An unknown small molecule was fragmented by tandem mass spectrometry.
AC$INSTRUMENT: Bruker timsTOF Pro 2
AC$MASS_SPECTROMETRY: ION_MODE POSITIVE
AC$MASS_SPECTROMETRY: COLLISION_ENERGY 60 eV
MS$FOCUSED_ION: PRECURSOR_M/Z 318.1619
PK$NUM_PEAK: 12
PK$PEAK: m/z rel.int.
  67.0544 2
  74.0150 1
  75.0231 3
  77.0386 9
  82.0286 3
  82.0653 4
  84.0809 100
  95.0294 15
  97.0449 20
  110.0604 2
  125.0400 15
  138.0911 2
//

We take [M+H]+, so the intact neutral weighs 318.1619 - 1.0073 = 317.1546 Da.
Elemental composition C17H20FN3O2 (+2.1 ppm, RDBE 9), picked from 29 formulas within 10 ppm.
Here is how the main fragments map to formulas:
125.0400 C7H6FO+, loss of C10H15N3O
97.0449 C6H6F+, loss of C11H15N3O2
95.0294 C6H4F+, loss of C11H17N3O2
84.0809 C5H10N+, loss of C12H11FN2O2; tetrahydropyridinium (piperidine type)
82.0653 C5H8N+, loss of C12H13FN2O2
77.0386 C6H5+, loss of C11H16FN3O2; phenyl
75.0231 C6H3+, loss of C11H18FN3O2
Likely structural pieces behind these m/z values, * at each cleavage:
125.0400 *COc1ccccc1F
97.0449 *c1ccccc1F
95.0294 *c1ccccc1F
84.0809 *C1CCCN(*)C1
In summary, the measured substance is O=C(CCOc1ccccc1F)N1CCCC(n2cccn2)C1, of composition C17H20FN3O2.
